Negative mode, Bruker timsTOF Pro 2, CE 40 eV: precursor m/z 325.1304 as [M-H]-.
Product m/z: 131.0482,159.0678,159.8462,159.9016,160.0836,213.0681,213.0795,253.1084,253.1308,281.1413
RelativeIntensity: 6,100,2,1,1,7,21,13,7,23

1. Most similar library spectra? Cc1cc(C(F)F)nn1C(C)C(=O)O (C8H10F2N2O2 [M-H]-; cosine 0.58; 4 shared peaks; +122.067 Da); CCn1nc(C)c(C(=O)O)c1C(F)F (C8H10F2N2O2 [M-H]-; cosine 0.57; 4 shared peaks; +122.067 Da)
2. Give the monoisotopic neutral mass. 326.1379
3. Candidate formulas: C17H18N4O3 (-0.7 ppm), C9H22N6O5S (+1.3 ppm), C13H26O7S (-6.9 ppm), C12H24FN2O5P (-9.2 ppm); 45 CHNOPSFCl formulas within 10 ppm
4. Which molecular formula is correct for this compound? C17H18N4O3
5. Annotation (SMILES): O=C(O)C1(C(=O)Nc2cccc(-c3nnc[nH]3)c2)CC2(CCC2)C1
